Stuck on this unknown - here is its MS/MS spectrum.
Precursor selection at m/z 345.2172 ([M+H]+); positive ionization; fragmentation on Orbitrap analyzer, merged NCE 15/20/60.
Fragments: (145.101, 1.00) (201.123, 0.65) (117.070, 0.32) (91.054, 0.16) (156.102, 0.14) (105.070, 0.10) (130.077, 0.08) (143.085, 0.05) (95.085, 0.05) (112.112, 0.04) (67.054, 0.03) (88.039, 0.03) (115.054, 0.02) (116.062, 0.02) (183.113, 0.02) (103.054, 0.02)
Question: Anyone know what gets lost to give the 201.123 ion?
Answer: C11H12
Question: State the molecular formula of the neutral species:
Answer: C20H28N2O3
Question: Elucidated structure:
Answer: CC1CC(CO)CN(C(=O)C(=O)NC2CC(C)(C)c3ccccc32)C1
